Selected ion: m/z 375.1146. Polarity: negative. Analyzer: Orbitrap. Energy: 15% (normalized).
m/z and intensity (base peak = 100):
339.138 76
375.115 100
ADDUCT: [M+Cl]-
NEUTRAL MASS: 340.1457
PRECURSOR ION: C16H24ClN2O4S-
FRAGMENTS: 339.138 C16H23N2O4S-
NEUTRAL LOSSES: ClH (hydrogen chloride) to 339.138
FORMULA: C16H24N2O4S
RDBE: 6
GROUPS: amide, alcohol, sulfonamide, benzene ring, piperidine
SMILES: CC(C)NS(=O)(=O)c1ccc(C(=O)N2CCC(C)C(O)C2)cc1
NAME: 4-(3-hydroxy-4-methylpiperidine-1-carbonyl)-N-(propan-2-yl)benzene-1-sulfonamide
